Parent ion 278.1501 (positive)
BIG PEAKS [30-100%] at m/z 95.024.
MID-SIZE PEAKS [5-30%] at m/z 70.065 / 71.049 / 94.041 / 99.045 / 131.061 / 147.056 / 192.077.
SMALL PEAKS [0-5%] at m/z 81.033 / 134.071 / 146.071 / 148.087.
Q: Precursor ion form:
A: [M+H]+
Q: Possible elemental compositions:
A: C14H19N3O3 (+0.7 ppm), C13H24ClNO3 (-5.9 ppm), C12H18F3N3O (+9.5 ppm); 12 CHNOPSFCl formulas within 10 ppm
Q: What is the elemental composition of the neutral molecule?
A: C14H19N3O3
Q: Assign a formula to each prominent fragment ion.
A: 192.077 C9H10N3O2+; 99.045 C5H7O2+; 95.024 C4H3N2O+
Q: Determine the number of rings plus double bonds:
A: 7
Q: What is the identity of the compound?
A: (1s,3s)-3-(1-cyclopentyl-1H-pyrazole-5-amido)cyclobutane-1-carboxylic acid
Q: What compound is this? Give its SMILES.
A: O=C(NC1CC(C(=O)O)C1)c1ccnn1C1CCCC1
Q: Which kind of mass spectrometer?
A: Bruker timsTOF Pro 2
Q: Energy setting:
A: 40 eV
Q: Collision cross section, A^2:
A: 167.2
